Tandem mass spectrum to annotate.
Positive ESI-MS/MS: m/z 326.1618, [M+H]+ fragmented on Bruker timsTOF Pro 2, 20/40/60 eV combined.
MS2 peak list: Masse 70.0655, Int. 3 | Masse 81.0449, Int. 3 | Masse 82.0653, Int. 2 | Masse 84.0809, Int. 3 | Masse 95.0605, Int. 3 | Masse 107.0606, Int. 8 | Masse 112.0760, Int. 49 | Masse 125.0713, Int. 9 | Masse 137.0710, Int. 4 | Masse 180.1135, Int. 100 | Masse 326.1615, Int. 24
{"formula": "C17H19N5O2", "smiles": "c1cccc(-c2nnc(CN3CCOC(Cn4cccn4)C3)o2)c1"}
